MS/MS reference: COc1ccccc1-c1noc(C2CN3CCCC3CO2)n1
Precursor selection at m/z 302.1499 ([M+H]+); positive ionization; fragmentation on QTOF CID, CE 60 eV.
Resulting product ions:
strong (>30%): 96.0815 [C6H10N+]
medium (5-30%): 94.0655 [C6H8N+] 98.0974 [C6H12N+]
weak (<5%): 77.0394 [C6H5+] 81.0576 [C5H7N+] 84.0810 [C5H10N+] 126.0923 [C7H12NO+]
Ion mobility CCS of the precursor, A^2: 175.1
